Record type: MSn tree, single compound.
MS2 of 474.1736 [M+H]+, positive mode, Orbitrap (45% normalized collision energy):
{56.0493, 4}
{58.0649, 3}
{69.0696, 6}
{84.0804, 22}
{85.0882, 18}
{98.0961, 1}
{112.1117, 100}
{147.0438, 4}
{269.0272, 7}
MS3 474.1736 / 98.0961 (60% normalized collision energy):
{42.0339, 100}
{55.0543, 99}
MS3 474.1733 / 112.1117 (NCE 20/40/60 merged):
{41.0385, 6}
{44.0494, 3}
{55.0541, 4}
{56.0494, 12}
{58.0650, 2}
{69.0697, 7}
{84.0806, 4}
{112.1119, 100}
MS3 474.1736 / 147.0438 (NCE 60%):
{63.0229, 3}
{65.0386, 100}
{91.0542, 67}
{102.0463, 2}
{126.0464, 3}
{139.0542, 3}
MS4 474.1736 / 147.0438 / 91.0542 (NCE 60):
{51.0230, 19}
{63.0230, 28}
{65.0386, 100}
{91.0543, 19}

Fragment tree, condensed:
C28H28NO4S+, minus C22H16O4S gives C6H12N+
C28H28NO4S+, minus C21H14O4S gives C7H14N+
C28H28NO4S+, minus C19H21NO2S gives C9H7O2+, minus C2O2 gives C7H7+
Formula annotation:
C28H27NO4S
Suggested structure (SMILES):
O=C(c1ccc(OCCN2CCCCC2)cc1)c1c(-c2ccc(O)cc2)sc2cc(O)ccc12
Best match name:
raloxifene
